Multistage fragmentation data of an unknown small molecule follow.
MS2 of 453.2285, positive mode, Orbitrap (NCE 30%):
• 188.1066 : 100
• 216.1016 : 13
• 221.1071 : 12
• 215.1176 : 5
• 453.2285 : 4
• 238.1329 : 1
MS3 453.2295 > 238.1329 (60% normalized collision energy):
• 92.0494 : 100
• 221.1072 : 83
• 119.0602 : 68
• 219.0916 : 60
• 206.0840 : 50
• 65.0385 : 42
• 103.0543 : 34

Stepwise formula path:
C28H29N4O2+ -(C13H13NO2)-> C15H16N3+
ADDUCT: [M+H]+
FORMULA: C28H28N4O2
SMILES: CC(C)C(C(=O)NC(Cc1ccccc1)c1nc2ccccc2[nH]1)N1Cc2ccccc2C1=O
